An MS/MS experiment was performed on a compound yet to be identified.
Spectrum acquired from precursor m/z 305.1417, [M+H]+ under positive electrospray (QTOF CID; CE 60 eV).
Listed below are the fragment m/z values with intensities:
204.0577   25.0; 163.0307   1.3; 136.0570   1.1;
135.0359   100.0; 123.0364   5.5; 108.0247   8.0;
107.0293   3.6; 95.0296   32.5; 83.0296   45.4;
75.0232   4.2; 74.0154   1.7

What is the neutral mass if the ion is [M+H]+? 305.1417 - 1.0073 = 304.1344 Da.
Formula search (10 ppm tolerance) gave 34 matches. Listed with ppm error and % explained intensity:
C8H17FN10S +0.6 ppm, 88%
C15H17FN4O2 +2.9 ppm, 100%
C8H14F2N10O +7.9 ppm, 99%
C10H20N6O3S +8.8 ppm, 64%
C10H15F3N8 -9.1 ppm, 89%
Fragment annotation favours C15H17FN4O2, with a +2.9 ppm error and RDBE of 9.
Fragment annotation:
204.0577 C10H7FN3O+, loss of C5H11NO
95.0296 C6H4F+, loss of C9H14N4O2
75.0232 C6H3+, loss of C9H15FN4O2
Product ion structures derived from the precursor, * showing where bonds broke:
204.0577 *C(=O)c1nc(C)n(-c2ccc(F)cc2)n1
95.0296 *c1ccc(F)cc1
75.0232 *c1ccc(*)cc1
Formula C15H17FN4O2 - structure Cc1nc(C(=O)NC2CCOCC2)nn1-c1ccc(F)cc1.
